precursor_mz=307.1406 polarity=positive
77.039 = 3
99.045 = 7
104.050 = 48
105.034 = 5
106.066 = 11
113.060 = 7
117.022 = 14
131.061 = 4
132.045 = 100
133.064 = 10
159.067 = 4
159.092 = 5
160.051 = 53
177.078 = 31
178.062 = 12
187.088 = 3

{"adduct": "[M+H]+", "candidate_formulas": "C14H18N4O4 (+1.7 ppm), C12H15FN8O (-6.4 ppm), C14H18F4N2O (-7.2 ppm), C13H21F2N2O2P (+8.0 ppm), C14H19ClN6 (-8.7 ppm); 28 CHNOPSFCl formulas within 10 ppm", "formula": "C14H18N4O4", "rdbe": "8", "groups": "carboxylic acid; amide; methoxy; benzene ring", "smiles": "COCC(C)(CC(=O)O)NC(=O)c1ccc2c(c1)nnn2C", "name": "4-methoxy-3-methyl-3-[(1-methyl-1H-1,2,3-benzotriazol-5-yl)formamido]butanoic acid", "instrument": "Bruker timsTOF Pro 2", "collision_energy": "40 eV", "ccs": "172.4"}
